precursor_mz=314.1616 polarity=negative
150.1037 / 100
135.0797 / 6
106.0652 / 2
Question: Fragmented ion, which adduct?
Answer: [M-H]-
Question: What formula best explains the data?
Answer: C16H21N5O2
Question: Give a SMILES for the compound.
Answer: n1nc(NC(=O)Nc2c(C)noc2C2CC2)ccc1C(C)(C)C
Question: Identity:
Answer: 1-(6-tert-butylpyridazin-3-yl)-3-(5-cyclopropyl-3-methyl-1,2-oxazol-4-yl)urea
Question: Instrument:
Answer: Bruker timsTOF Pro 2
Question: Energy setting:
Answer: 40 eV
Question: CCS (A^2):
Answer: 199.2
